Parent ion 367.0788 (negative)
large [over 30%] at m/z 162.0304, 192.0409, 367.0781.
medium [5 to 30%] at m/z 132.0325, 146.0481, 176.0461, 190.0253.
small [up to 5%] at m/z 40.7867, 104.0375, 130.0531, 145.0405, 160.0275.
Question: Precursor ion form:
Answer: [M-H]-
Question: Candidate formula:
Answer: C16H12N6O5
Question: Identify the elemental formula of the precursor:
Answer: C16H11N6O5-
Question: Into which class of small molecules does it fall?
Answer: Organoheterocyclic compounds / Benzimidazoles
Question: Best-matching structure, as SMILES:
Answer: O=[N+]([O-])c1ccc2nc(COCc3nc4ccc([N+](=O)[O-])cc4[nH]3)[nH]c2c1
Question: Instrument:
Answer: Orbitrap ID-X
Question: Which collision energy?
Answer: stepped or merged NCE 20/30/60
